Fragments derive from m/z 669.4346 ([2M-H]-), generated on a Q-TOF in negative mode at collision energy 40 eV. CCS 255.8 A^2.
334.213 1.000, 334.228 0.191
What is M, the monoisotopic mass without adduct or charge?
335.2209
Formula:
C18H29N3O3
Precursor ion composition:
C36H57N6O6-
